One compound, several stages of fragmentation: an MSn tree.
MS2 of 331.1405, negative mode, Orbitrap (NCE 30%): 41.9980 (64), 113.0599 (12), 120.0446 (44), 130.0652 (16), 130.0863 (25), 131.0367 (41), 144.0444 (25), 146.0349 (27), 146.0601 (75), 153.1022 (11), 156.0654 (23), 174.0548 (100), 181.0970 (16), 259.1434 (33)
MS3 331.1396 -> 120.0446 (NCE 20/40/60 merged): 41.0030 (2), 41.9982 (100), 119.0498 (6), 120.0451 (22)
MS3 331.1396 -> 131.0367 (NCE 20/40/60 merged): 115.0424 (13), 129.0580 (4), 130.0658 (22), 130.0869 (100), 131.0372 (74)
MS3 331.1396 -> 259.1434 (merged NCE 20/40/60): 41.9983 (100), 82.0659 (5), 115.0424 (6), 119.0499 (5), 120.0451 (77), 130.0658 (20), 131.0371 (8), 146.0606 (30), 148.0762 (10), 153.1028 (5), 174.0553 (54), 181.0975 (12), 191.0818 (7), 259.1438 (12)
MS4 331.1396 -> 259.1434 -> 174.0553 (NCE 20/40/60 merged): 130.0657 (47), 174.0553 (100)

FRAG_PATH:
C16H19N4O4- -(C9H13N3O3)-> C7H6NO-
1. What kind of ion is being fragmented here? [M-H]-
2. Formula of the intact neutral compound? C16H20N4O4
3. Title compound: EiM07-17605
4. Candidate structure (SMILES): CCC(C)C(NC(=O)C(C)n1nnc2ccccc2c1=O)C(=O)O
